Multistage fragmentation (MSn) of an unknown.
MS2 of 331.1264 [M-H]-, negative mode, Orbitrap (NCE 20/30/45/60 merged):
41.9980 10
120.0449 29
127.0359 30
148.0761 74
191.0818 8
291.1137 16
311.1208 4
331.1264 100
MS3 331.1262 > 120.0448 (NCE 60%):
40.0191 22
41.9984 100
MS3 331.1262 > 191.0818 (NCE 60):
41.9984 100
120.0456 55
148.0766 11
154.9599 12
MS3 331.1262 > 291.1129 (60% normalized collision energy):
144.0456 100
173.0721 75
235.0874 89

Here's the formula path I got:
C18H17F2N2O2- -(C11H11F2NO)-> C7H6NO-
C18H17F2N2O2- -(C8H6F2)-> C10H11N2O2-
C18H17F2N2O2- -(F2H2)-> C18H15N2O2-
FORMULA: C18H18F2N2O2
SMILES: O=C(NCCc1cccc(F)c1F)c1cc(=O)[nH]c2c1CCCC2
